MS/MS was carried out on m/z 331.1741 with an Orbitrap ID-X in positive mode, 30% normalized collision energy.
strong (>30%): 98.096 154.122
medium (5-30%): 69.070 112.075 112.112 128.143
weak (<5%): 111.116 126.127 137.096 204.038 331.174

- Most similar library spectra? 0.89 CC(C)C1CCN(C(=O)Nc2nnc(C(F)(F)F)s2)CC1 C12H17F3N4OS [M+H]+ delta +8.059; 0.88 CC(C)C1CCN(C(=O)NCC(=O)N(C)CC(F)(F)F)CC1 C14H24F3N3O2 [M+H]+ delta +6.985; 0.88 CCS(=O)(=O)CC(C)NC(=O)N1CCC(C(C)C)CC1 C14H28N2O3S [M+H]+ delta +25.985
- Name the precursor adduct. [M+H]+
- What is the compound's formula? C15H21F3N4O
- What's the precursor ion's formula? C15H22F3N4O+
- Exercise: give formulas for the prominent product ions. 154.122 C9H16NO+, 128.143 C8H18N+, 112.112 C7H14N+, 98.096 C6H12N+, 69.070 C5H9+
- Best-matching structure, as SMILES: CC1CCN(C(=O)NCc2nccc(C(F)(F)F)n2)CC1(C)C
